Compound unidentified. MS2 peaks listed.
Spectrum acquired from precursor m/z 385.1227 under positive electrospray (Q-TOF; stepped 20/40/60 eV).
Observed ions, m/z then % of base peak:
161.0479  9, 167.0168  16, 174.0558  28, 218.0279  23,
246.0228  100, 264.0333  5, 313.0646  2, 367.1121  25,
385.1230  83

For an [M+H]+ ion, the uncharged species has mass 385.1227 - 1.0073 = 384.1154 Da.
Formula: C20H20N2O4S, +2.7 ppm, RDBE 12 (one of 152 candidates at 10 ppm).
Main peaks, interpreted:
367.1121 C20H19N2O3S+, loss of water (H2O)
246.0228 C12H8NO3S+, loss of C8H13NO
218.0279 C11H8NO2S+, loss of C9H13NO2
Our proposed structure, O=C(c1csc(-c2ccc3c(c2)OCCO3)n1)N1CC2CC3CC2C1C3O, matches the formula C20H20N2O4S.
